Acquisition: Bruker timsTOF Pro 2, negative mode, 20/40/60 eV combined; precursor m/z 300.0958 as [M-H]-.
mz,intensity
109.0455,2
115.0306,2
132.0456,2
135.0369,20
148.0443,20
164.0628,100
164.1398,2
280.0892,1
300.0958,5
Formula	C16H13F2N3O
Smiles	O=C(Cc1ccccc1F)NCc1nc2cc(F)ccc2[nH]1
